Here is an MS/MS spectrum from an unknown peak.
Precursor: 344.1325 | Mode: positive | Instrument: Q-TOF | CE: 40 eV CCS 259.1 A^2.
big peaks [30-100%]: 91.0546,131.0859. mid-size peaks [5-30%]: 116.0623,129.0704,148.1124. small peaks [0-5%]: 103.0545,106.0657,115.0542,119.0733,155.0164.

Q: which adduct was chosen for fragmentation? [M+H]+. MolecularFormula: C19H21NO3S. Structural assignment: Cc1ccccc1S(=O)(=O)CC(=O)NC(c1ccccc1)C1CC1.
